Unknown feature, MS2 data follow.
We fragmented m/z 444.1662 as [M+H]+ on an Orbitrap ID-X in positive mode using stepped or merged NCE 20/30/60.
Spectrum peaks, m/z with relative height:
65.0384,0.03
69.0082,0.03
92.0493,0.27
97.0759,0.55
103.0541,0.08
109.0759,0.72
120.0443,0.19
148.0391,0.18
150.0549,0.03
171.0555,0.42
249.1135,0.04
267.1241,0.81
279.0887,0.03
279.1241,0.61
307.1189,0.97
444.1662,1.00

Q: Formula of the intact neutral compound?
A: C24H21N5O4
Q: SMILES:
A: O1COc2cc(NC(=O)Cn3c(-n4nc(C)cc4C)nc(-c4ccccc4)cc3=O)ccc21
